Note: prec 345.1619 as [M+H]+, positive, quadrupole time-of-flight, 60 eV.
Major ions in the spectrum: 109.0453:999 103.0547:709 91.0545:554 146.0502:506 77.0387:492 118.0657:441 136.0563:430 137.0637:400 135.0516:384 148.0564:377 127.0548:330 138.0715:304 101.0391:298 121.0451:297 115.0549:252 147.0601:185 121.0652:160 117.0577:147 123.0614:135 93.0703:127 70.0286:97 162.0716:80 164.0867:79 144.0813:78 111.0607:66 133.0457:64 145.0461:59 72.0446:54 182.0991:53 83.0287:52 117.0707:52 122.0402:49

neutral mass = 344.1536
precursor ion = C19H22FN2O3+
formula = C19H21FN2O3
smiles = O=C(NCCc1cccc(O)c1)N1CCOC(c2cccc(F)c2)C1
name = 2-(3-fluorophenyl)-N-[2-(3-hydroxyphenyl)ethyl]morpholine-4-carboxamide
